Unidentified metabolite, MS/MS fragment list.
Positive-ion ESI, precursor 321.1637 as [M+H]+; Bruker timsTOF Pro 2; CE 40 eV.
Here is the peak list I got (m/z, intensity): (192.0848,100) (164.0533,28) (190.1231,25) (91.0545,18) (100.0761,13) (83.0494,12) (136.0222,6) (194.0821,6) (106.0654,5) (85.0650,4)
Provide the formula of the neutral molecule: C17H24N2O2S
Structure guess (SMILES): O=C(NCC1CCCO1)C(c1ccccc1)N1CCSCC1
